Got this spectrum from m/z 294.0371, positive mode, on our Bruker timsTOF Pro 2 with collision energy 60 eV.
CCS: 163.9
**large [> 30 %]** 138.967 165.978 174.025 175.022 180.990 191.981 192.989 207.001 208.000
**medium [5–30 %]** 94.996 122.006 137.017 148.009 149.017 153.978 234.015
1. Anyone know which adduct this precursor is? [M+H]+
2. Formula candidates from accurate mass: C14H6F3NO3 (-0.5 ppm), C12H11N3O2S2 (+1.9 ppm), C7H12ClN7S2 (+4.8 ppm), C12H3F4N5 (-9.0 ppm); 59 CHNOPSFCl formulas within 10 ppm
3. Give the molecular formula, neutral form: C12H11N3O2S2
4. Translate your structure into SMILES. COC(C)C(=O)Nc1nc2ccc3scnc3c2s1
